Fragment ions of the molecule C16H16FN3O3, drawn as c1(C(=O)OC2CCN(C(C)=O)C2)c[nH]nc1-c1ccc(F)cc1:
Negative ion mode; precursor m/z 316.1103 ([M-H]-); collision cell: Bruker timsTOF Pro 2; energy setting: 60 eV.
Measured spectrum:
> 65.9987, 11
> 66.0012, 3
> 72.0463, 7 = C3H6NO-
> 100.0413, 17 = C4H6NO2-
> 100.0466, 3
> 113.0386, 4
> 120.0253, 3
> 131.0332, 4
> 132.0379, 22
> 133.0459, 43
> 159.0241, 6
> 161.0525, 100 = C9H6FN2-
